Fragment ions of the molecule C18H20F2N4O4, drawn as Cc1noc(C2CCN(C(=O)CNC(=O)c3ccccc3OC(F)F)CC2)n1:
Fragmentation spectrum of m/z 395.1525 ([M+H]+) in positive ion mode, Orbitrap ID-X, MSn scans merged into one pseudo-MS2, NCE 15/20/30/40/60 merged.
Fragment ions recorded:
INTENSE:
75.023; 84.081; 113.040; 123.024; 123.035; 168.113; 171.025
MODERATE:
55.054; 56.049; 112.076; 208.108; 228.047
